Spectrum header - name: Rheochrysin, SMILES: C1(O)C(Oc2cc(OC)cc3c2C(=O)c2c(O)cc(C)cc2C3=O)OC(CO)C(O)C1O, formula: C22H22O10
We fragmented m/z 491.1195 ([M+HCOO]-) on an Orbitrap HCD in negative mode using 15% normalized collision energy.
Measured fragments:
m/z 113.0236 (0.021)(C5H5O3-) m/z 283.0596 (1.000)(C16H11O5-) m/z 297.0755 (0.022)(C17H13O5-) m/z 325.0704 (0.088)(C18H13O6-)
